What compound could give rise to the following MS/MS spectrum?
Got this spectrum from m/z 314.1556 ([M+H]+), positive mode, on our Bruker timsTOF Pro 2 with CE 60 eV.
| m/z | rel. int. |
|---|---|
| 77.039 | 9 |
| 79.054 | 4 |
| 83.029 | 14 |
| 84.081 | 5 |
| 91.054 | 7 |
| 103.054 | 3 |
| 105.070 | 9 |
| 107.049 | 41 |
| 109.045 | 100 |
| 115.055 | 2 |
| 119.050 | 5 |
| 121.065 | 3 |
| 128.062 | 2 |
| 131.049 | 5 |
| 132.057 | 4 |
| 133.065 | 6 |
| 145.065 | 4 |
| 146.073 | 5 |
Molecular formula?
C19H20FNO2
Name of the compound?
2-(3-fluorophenyl)-1-[4-(4-hydroxyphenyl)piperidin-1-yl]ethan-1-one
Can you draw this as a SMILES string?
O=C(Cc1cccc(F)c1)N1CCC(c2ccc(O)cc2)CC1
